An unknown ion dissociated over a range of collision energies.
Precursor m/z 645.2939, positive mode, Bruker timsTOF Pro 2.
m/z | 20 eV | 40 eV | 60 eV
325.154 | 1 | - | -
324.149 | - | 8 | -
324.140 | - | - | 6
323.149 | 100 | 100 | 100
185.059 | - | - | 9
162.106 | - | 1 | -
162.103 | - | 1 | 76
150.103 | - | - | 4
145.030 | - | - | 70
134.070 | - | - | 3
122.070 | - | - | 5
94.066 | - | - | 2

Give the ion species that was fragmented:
[2M+H]+
Base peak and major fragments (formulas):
323.149 C18H19N4O2+, 162.103 C9H12N3+, 145.030 C9H5O2+
Anyone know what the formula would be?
C18H18N4O2
Give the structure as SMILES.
O=C(NCc1nnc(C2CC2)n1C1CC1)c1coc2ccccc12
